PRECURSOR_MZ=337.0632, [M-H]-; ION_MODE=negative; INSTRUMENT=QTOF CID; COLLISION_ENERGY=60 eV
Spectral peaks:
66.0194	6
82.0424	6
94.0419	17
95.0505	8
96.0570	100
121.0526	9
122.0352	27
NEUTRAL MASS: 338.0701
PRECURSOR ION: C15H15Cl2N4O-
FRAGMENTS: 122.0352 C5H4N3O-, 121.0526 C5H5N4-, 96.0570 C4H6N3-, 95.0505 C6H7O-, 94.0419 C4H4N3-, 82.0424 C3H4N3-
FORMULA: C15H16Cl2N4O
SMILES: Cc1n[nH]c(CC(=O)NC(c2c(Cl)cccc2Cl)C2CC2)n1
